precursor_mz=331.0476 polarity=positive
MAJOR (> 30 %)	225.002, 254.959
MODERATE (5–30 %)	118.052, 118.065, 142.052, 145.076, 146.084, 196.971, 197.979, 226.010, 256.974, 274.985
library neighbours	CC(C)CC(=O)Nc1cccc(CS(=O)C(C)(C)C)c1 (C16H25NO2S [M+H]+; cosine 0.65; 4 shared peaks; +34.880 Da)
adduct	[M+H]+
formula	C13H19BrN2OS
name	3-bromo-5-((S)-1-((S)-tert-butylsulfinyl)pyrrolidin-2-yl)pyridine
smiles	C1CC(c2cncc(Br)c2)N([S+]([O-])C(C)(C)C)C1
instrument	Orbitrap ID-X, MSn scans merged into one pseudo-MS2
collision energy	NCE 20/30/40/60 merged
